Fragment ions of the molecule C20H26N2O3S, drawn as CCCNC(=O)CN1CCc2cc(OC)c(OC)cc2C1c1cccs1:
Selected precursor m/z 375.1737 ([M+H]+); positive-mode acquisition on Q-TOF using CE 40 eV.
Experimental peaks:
# m/z  rel. int.  assignment
97.011  1.00  C5H5S+
129.103  0.24  C6H13N2O+
160.052  0.16  C10H8O2+
161.084  0.26  C10H11NO+
175.076  0.79  C11H11O2+
176.074  0.87
190.087  0.55  C11H12NO2+
191.095  0.65  C11H13NO2+
192.102  0.70  C11H14NO2+
204.103  0.68  C12H14NO2+
225.092  0.59
226.099  0.46
228.061  0.76  C14H12OS+
259.080  0.57  C15H15O2S+
278.163  0.20  C15H22N2O3+
291.172  0.34  C16H23N2O3+
CCS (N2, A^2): 193.5
